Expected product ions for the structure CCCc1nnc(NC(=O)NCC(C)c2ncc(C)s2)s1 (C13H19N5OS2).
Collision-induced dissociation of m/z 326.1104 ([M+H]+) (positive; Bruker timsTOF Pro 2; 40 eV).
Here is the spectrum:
strong (>30%): 140.0533 183.0591 170.0386 128.0532
medium (5-30%): 144.0595 157.0801 127.0453 127.0329
